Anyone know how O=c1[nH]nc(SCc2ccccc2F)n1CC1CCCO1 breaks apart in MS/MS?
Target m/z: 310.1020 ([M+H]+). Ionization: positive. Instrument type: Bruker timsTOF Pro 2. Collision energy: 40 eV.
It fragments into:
Moderate, 5 to 30%: m/z 83.0305
Intense, over 30%: m/z 109.0457 [C7H6F+]
